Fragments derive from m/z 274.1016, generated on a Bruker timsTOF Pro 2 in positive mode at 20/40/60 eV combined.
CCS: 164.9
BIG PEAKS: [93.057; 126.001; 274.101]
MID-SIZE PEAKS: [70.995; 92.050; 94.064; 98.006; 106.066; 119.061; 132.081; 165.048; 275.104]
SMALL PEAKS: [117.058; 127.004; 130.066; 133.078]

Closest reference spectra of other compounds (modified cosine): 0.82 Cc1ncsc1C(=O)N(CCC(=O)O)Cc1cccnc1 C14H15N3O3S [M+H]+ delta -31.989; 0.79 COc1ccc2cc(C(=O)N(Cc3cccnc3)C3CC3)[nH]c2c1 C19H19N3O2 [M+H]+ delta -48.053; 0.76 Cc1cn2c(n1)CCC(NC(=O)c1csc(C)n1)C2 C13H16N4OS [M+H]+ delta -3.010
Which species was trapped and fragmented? [M+H]+
Empirical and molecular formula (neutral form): C14H15N3OS
Top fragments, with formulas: 132.081 C9H10N+, 126.001 C5H4NOS+, 98.006 C4H4NS+, 93.057 C6H7N+, 92.050 C6H6N+
Structure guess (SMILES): Cc1ncsc1C(=O)N(Cc1cccnc1)C1CC1
